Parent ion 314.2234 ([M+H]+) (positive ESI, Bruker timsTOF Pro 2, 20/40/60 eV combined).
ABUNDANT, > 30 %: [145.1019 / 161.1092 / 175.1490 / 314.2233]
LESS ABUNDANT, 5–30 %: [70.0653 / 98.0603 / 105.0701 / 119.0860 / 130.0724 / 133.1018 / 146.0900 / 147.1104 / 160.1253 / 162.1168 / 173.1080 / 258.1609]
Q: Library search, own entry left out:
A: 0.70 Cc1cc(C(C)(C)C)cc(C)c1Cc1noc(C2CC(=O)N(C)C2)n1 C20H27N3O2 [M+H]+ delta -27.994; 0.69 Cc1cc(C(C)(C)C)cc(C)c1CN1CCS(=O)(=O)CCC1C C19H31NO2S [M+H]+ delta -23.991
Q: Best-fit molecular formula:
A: C19H27N3O
Q: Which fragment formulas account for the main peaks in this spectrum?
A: 175.1490 C13H19+, 173.1080 C11H13N2+, 161.1092 C10H13N2+, 145.1019 C11H13+, 119.0860 C9H11+
Q: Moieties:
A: secondary amine; benzene ring; pyrrolidine
Q: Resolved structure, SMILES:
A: Cc1cc(C(C)(C)C)cc(C)c1Cc1noc(C2CCNC2)n1
Q: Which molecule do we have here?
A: 3-[(4-tert-butyl-2,6-dimethylphenyl)methyl]-5-[(3S)-pyrrolidin-3-yl]-1,2,4-oxadiazole
